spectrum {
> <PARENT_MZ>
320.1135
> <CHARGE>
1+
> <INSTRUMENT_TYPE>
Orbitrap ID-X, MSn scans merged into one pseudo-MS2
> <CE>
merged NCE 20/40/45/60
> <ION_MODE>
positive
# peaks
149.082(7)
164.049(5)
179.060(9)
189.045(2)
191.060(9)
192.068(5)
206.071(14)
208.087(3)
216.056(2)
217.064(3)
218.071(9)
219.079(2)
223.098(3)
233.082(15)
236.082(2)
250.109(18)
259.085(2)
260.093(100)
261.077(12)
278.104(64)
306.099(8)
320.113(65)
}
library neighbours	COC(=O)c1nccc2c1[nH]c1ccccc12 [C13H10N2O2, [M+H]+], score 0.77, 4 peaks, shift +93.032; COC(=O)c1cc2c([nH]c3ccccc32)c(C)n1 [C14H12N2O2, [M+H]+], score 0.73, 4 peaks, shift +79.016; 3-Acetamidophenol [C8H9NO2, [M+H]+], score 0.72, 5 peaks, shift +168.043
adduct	[M+H]+
neutral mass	319.1069
formula	C17H13N5O2
precursor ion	C17H14N5O2+
fragments	306.099 C16H12N5O2+; 278.104 C15H12N5O+; 261.077 C15H9N4O+; 260.093 C15H10N5+; 179.060 C12H7N2+
smiles	COC(=O)c1cc2c([nH]c3ccccc32)c(-c2ccnc(N)n2)n1
